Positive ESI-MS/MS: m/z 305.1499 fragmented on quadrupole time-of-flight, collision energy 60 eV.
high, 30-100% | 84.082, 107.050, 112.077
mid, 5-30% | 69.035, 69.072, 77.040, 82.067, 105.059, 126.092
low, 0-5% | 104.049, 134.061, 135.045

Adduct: [M+H]+
Formula: C16H20N2O4
Name: 4-{[(1-acetylpiperidin-3-yl)formamido]methyl}benzoic acid
Smiles: C(=O)(NCc1ccc(C(=O)O)cc1)C1CCCN(C(C)=O)C1
